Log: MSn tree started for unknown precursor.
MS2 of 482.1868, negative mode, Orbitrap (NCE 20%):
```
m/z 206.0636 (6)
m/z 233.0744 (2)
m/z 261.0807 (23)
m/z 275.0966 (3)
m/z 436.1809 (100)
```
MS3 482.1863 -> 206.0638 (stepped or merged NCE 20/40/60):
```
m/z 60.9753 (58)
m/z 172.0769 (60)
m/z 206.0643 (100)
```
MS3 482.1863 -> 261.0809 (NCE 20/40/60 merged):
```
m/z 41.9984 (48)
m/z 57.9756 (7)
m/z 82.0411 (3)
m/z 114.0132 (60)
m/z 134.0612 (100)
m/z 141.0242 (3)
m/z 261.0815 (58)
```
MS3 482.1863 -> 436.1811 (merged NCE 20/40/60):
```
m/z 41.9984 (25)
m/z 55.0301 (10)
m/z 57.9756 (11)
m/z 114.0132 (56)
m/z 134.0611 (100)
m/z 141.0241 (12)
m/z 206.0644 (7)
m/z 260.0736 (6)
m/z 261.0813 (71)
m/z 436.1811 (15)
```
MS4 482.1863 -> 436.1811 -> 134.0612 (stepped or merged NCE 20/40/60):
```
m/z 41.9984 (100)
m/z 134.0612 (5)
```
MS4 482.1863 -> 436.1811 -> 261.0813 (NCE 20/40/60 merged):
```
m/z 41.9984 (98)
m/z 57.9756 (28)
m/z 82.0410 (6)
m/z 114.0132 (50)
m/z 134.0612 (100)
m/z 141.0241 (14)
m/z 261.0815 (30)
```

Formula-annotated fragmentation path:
C24H28N5O4S- -(C13H16N4O3)-> C11H12NOS-
C24H28N5O4S- -(C12H15NO3)-> C12H13N4OS-
C24H28N5O4S- -(CH2O2)-> C23H26N5O2S- -(C15H18N4OS)-> C8H8NO-
C24H28N5O4S- -(CH2O2)-> C23H26N5O2S- -(C11H13NO)-> C12H13N4OS-
adduct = [M+HCOO]-
formula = C23H27N5O2S
smiles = CCc1cccc(C)c1NC(=O)CSc1nnc(CNC(=O)c2cccc(C)c2)n1C
